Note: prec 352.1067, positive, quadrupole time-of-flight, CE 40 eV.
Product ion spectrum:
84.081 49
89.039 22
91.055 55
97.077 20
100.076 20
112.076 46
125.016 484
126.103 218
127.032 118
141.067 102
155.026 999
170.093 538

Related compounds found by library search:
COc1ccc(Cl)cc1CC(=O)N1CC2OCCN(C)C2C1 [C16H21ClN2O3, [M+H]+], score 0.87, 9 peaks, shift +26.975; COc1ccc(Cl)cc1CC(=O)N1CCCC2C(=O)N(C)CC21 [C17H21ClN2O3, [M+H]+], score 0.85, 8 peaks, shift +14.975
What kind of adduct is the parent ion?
[M+H]+
Based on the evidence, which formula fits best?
C16H18ClN3O4
Write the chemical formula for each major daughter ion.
170.093 C7H12N3O2+, 155.026 C8H8ClO+, 127.032 C7H8Cl+, 126.103 C6H12N3+, 125.016 C7H6Cl+
Which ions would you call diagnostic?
125.016 = chlorobenzyl; 91.055 = benzyl/tropylium; 84.081 = tetrahydropyridinium (piperidine type)
Resolved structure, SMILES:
COc1ccc(Cl)cc1CC(=O)N1CCCC(c2n[nH]c(=O)o2)C1
